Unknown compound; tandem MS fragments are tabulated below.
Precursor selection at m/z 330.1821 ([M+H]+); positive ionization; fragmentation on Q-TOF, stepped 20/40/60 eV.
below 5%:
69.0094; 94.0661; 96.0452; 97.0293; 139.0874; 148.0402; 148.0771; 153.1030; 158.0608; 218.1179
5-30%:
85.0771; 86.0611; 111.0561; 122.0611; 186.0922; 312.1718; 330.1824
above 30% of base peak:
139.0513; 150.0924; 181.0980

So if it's [M+H]+, the molecule itself is 330.1821 - 1.0073 = 329.1748 Da.
My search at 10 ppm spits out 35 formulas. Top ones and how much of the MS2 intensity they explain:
C15H24FN3O4 -0.8 ppm, 96%
C18H23N3O3 +2.7 ppm, 100%
C13H24ClN7O +5.3 ppm, 96%
C12H24N7O2P +5.8 ppm, 97%
C11H20FN9O2 +7.4 ppm, 99%
Candidate C18H23N3O3 preferred (+2.7 ppm, RDBE 9); candidates such as C11H20FN9O2 achieve the same coverage only with more heteroatom kinds.
Main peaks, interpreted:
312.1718 C18H22N3O2+, loss of water (H2O)
181.0980 C9H13N2O2+, loss of C9H11NO
150.0924 C9H12NO+, loss of C9H12N2O2
139.0513 C6H7N2O2+, loss of C12H17NO
122.0611 C7H8NO+, loss of C11H16N2O2
Likely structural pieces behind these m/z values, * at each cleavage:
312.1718 *c1cccc2c1N(C(=O)CCCc1nc(CCC)no1)CCC2
181.0980 *C(=O)CCCc1nc(CCC)no1
150.0924 *N1CCCc2cccc(O)c21
139.0513 *C(=O)CCCc1nc(*)no1
This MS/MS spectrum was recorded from c12c(O)cccc1CCCN2C(=O)CCCc1nc(CCC)no1, which has the formula C18H23N3O3.
